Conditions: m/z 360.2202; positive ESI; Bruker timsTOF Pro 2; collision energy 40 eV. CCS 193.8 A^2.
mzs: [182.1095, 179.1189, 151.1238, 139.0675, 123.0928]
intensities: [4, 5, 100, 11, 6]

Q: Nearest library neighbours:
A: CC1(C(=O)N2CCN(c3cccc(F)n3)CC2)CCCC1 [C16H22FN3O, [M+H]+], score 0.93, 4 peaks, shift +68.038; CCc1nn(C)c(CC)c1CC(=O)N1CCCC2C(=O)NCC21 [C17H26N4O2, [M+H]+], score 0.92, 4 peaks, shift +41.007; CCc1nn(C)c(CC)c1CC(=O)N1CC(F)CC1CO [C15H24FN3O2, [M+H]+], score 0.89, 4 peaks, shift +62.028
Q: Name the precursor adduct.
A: [M+H]+
Q: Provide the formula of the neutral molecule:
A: C19H26FN5O
Q: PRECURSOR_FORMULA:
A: C19H27FN5O+
Q: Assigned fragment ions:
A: 182.1095 C9H13FN3+; 179.1189 C10H15N2O+; 139.0675 C7H8FN2+
Q: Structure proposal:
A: CCc1nn(C)c(CC)c1CC(=O)N1CCN(c2ccc(F)cn2)CC1
Q: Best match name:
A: 2-(3,5-diethyl-1-methyl-1H-pyrazol-4-yl)-1-[4-(5-fluoropyridin-2-yl)piperazin-1-yl]ethan-1-one
